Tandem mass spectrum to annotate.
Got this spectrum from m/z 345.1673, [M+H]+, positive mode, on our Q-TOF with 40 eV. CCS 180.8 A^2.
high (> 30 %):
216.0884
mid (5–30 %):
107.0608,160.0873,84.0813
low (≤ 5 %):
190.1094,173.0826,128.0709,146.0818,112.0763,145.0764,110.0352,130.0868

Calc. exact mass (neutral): 344.1597
Annotated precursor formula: C16H21N6O3+
Formula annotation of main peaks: 216.0884 C10H10N5O+; 107.0608 C6H7N2+; 84.0813 C5H10N+
Give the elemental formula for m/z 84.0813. C5H10N+
Which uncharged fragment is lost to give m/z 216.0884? C6H11NO2
State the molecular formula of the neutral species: C16H20N6O3
From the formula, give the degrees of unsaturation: 10
functional_groups: carboxylic acid, urea, pyrrolidine, pyrazole, pyrimidine
Structure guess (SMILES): Cc1cc(C)nc(-n2nccc2NC(=O)N2CCC(C)(C(=O)O)C2)n1
